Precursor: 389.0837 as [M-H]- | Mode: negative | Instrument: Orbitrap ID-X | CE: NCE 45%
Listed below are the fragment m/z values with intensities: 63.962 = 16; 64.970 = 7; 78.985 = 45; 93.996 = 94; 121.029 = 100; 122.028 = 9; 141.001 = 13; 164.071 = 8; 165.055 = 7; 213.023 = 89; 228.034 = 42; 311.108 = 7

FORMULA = C15H22N2O6S2
SMILES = CCOC(=O)c1cccc(S(=O)(=O)N2CCCC(NS(C)(=O)=O)C2)c1
